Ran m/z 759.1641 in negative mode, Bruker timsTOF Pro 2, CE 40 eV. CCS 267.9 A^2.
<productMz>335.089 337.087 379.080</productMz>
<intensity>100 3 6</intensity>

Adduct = [2M-H]-
Formula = C17H20N2O4S2
Precursor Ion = C34H39N4O8S4-
Fragments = 335.089 C16H19N2O2S2-
Name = 2-phenyl-2-[4-(thiophene-2-sulfonamido)piperidin-1-yl]acetic acid
Smiles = O=C(O)C(c1ccccc1)N1CCC(NS(=O)(=O)c2cccs2)CC1
